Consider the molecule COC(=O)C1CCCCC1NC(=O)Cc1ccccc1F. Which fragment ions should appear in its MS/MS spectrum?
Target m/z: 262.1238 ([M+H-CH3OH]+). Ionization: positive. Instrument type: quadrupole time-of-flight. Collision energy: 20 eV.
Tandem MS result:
79.055	34	C6H7+
81.070	155	C6H9+
109.065	999	C7H9O+
126.092	159	C7H12NO+
154.067	72	C8H9FNO+
262.125	121	C15H17FNO2+
Ion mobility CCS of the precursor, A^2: 155.6
